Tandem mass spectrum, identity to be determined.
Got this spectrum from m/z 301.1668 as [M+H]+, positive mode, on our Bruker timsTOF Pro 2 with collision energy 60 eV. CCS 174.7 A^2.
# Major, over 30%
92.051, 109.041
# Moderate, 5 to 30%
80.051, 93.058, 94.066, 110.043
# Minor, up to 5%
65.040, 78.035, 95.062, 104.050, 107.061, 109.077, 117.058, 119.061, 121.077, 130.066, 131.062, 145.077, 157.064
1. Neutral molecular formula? C16H20N4O2
2. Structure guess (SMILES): Cc1cc(C(=O)N(Cc2cccnc2)CC2CCCO2)[nH]n1
